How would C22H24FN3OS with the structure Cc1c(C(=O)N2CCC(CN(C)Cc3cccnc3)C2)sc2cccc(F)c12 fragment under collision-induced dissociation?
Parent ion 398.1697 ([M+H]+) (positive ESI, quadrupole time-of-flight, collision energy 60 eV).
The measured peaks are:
92.0499,8 [C6H6N+]
93.0577,2 [C6H7N+]
94.0658,7
145.0116,10
165.0178,69 [C9H6FS+]
193.0125,100 [C10H6FOS+]
Collision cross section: 190.6
